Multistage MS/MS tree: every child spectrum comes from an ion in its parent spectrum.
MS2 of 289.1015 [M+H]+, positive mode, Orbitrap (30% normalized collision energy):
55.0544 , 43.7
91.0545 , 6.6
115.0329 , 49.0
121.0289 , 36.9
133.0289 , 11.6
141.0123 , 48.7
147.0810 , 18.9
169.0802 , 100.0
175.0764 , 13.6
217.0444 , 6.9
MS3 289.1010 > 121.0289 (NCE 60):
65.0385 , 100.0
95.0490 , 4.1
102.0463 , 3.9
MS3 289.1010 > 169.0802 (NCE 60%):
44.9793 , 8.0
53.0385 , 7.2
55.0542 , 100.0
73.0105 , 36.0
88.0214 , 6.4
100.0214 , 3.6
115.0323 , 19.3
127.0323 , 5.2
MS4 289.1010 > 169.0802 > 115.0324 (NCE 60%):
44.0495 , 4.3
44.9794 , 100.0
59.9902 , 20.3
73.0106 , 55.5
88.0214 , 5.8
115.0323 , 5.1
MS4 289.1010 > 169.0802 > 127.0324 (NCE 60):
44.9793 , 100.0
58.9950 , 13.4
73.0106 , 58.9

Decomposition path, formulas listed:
C15H17N2O2S+ -(C8H12N2S)-> C7H5O2+
1. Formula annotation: C15H16N2O2S
2. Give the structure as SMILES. Cc1cnc(NC(=O)c2ccccc2OCC2CC2)s1
